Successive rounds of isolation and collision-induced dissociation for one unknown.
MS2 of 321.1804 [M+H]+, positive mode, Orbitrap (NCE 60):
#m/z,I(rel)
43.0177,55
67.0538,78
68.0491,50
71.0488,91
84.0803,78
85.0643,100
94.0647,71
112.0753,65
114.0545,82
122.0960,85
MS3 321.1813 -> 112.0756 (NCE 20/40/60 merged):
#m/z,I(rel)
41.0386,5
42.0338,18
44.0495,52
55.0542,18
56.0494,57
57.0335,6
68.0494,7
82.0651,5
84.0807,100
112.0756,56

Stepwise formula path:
C17H25N2O4+ -(C11H15NO3)-> C6H10NO+
formula: C17H24N2O4
name: 4-(2-ethylanilino)-4-oxo-2-(oxolan-2-ylmethylamino)butanoic acid
smiles: CCc1ccccc1NC(=O)CC(NCC1CCCO1)C(=O)O
